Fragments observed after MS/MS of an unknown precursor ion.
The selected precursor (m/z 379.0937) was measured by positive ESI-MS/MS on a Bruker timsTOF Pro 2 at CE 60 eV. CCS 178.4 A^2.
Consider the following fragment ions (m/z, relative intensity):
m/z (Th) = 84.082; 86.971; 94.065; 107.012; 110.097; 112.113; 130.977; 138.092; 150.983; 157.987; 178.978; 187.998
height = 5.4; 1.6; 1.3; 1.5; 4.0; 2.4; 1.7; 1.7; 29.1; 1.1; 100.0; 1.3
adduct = [M+H]+
formula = C15H17F3N2O4S
smiles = CC(C)C(C(=O)O)N1CCC(NC(=O)c2cscc2C(F)(F)F)C1=O
